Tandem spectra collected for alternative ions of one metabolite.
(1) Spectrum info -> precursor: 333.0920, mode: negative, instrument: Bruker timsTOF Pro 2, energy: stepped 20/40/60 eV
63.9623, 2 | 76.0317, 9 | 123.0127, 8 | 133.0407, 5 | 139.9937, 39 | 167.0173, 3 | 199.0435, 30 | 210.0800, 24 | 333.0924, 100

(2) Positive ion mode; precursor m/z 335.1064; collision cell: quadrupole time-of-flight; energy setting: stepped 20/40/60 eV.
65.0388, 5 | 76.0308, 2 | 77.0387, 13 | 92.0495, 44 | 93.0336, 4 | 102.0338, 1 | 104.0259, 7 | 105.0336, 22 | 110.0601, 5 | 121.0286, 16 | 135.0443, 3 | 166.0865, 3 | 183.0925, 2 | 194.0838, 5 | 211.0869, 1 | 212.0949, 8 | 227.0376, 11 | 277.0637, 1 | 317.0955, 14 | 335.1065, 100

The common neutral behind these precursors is 334.0993 from 333.0920 as [M-H]-; 334.0991 from 335.1064 as [M+H]+.
1. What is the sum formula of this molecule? C16H18N2O4S
2. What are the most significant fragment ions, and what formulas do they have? from the [M+H]+ precursor, 317.0955 C16H17N2O3S+; 227.0376 C10H11O4S+; 105.0336 C7H5O+; 92.0495 C6H6N+; 77.0387 C6H5+
3. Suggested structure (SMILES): COCCS(=O)(=O)c1ccc(C(=O)Nc2cccc(C)n2)cc1
4. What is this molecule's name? 4-(2-methoxyethanesulfonyl)-N-(6-methylpyridin-2-yl)benzamide
